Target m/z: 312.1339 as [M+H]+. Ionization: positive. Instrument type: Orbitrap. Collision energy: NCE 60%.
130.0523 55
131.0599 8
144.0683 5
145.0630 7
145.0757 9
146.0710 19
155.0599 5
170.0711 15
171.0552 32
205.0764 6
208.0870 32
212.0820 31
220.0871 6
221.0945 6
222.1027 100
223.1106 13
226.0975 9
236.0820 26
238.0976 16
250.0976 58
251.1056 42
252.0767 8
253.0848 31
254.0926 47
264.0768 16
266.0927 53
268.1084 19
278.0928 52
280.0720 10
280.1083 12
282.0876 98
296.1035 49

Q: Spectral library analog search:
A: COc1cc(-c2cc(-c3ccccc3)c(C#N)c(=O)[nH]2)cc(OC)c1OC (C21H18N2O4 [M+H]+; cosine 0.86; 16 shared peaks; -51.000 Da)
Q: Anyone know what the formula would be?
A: C17H17N3O3
Q: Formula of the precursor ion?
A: C17H18N3O3+
Q: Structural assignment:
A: COc1cc(Nc2ncnc3ccccc23)cc(OC)c1OC
Q: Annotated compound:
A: 3,4,5-trimethoxy-N-[(4E)-quinazolin-4(1H)-ylidene]aniline
